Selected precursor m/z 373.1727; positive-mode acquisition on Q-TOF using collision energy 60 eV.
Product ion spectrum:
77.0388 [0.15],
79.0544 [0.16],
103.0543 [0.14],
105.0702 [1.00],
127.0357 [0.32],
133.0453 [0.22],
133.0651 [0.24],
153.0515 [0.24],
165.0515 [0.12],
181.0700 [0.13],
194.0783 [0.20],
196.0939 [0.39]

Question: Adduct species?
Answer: [M+H]+
Question: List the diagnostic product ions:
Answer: 77.0388 = phenyl
Question: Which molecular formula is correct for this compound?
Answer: C21H22F2N2O2
Question: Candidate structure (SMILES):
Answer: CN1CCC(NC(=O)C2COc3ccccc3C2)C1c1ccc(F)c(F)c1
